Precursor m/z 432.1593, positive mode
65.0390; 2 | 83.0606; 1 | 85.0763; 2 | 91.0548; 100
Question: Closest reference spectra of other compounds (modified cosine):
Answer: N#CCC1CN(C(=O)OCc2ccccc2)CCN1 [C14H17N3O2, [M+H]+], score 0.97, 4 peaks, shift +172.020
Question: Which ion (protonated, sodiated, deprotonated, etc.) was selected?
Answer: [M+H]+
Question: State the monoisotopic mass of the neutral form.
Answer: 431.1515
Question: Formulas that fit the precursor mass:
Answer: C21H25N3O5S (+1.2 ppm), C18H27ClFN5O2S (-8.8 ppm), C20H17F4N7 (+9.0 ppm); 180 CHNOPSFCl formulas within 10 ppm
Question: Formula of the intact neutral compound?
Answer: C21H25N3O5S
Question: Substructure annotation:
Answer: amide; sulfonamide; carbamate; benzene ring; piperazine
Question: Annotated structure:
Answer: CC(NC(=O)OCc1ccccc1)C(=O)N1CCN(S(=O)(=O)c2ccccc2)CC1
Question: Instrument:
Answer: Bruker timsTOF Pro 2
Question: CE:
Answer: 60 eV
Question: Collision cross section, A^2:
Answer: 200.2
